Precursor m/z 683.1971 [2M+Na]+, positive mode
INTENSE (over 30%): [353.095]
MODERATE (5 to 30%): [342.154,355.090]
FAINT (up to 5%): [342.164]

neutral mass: 330.1050
formula: C14H19FN2O4S
precursor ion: C28H38F2N4NaO8S2+
instrument: Bruker timsTOF Pro 2
collision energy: 20 eV
ccs: 244.8
